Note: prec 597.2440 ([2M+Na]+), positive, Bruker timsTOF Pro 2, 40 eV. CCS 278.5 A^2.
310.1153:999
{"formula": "C15H17N3O3"}
